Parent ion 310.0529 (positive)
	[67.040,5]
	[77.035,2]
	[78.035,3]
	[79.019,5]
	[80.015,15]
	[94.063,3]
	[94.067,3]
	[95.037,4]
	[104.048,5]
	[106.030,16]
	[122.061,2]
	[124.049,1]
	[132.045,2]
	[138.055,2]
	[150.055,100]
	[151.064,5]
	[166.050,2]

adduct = [M+H]+
candidate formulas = C6H11ClF3N5O4 (+1.5 ppm), C14H12FNO4S (-4.8 ppm), C8H12ClN5O6 (-6.4 ppm); 65 CHNOPSFCl formulas within 10 ppm
formula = C14H12FNO4S
precursor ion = C14H13FNO4S+
smiles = O=S(=O)(Nc1ccc2c(c1)OCCO2)c1ccccc1F
instrument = Bruker timsTOF Pro 2
collision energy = stepped 20/40/60 eV
